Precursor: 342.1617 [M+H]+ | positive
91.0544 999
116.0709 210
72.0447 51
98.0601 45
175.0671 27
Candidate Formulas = C19H20FN3O2 (+1.4 ppm), C17H25FNO3P (-3.5 ppm), C19H23N3OS (-5.2 ppm), C12H25F2N5S2 (+7.3 ppm); 44 CHNOPSFCl formulas within 10 ppm
Formula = C19H20FN3O2
Precursor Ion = C19H21FN3O2+
Fragments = 116.0709 C5H10NO2+; 98.0601 C5H8NO+; 91.0544 C7H7+; 72.0447 C3H6NO+
Diagnostic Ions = 91.0544 = benzyl/tropylium
Smiles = Fc1cccc(NCCNC(=O)C(C)OCc2ccccc2)c1C#N
Instrument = Bruker timsTOF Pro 2
Collision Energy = 40 eV
Ccs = 176.4
